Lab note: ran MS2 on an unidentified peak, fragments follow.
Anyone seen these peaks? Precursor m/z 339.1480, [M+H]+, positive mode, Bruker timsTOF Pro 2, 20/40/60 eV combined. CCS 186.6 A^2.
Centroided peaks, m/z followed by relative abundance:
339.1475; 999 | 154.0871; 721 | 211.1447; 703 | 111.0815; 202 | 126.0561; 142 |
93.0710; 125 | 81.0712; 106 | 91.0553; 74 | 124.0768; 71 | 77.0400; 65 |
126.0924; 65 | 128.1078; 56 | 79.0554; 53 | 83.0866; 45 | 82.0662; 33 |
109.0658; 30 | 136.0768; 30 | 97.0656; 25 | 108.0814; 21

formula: C17H23ClN2O3
smiles: CC(CNC(=O)N1CCC2(CCOC2)C1)Oc1ccc(Cl)cc1
name: N-[(2S)-2-(4-chlorophenoxy)propyl]-2-oxa-7-azaspiro[4.4]nonane-7-carboxamide
